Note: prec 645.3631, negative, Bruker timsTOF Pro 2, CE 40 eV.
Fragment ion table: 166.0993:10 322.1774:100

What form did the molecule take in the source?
[2M-H]-
Give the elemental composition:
C16H25N3O4
Identify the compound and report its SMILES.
CCn1nc(C)c(C(=O)NCC(C(=O)O)C2CCOCC2)c1C
